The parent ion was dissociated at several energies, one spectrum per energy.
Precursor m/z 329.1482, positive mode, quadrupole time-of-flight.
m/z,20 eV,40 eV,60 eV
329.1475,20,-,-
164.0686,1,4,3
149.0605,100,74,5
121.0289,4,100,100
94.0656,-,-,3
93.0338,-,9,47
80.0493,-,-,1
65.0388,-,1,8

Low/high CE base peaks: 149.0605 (C9H9O2+) / 121.0289 (C7H5O2+).
Q: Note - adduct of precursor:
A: [M+H]+
Q: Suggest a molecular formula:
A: C16H19F3N2O2
Q: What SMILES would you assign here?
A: C(F)(F)(F)C12CNCC1(CNC(=O)c1ccc(OCC)cc1)C2
